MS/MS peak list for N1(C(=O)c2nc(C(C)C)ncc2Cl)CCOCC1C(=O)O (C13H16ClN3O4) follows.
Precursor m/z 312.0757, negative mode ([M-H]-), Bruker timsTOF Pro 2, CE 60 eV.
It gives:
171.033 999 C7H8ClN2O-
158.073 121 C9H8N3-
169.054 121
